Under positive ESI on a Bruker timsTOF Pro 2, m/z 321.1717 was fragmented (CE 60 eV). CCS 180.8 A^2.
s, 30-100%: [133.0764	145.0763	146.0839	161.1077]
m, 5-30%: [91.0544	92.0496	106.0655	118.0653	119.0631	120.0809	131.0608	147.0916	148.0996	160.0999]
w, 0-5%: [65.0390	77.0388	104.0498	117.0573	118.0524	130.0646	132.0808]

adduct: [M+H]+
neutral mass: 320.1637
precursor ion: C19H21N4O+
fragments: 146.0839 C9H10N2+, 145.0763 C9H9N2+, 133.0764 C8H9N2+
formula: C19H20N4O
rdbe: 12
smiles: Cc1ccc(-c2nnc(CN3CCN(C)c4ccccc43)o2)cc1
